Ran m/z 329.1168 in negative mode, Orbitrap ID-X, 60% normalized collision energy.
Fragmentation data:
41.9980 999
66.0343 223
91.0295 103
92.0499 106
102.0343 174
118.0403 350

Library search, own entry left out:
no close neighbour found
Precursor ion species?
[M-H]-
Suggest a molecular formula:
C15H15FN6O2
Assign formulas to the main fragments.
91.0295 C5H3N2-; 66.0343 C4H4N-; 41.9980 CNO-
Any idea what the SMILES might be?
Cc1noc(C2CC(F)CN2C(=O)Cn2nnc3ccccc32)n1
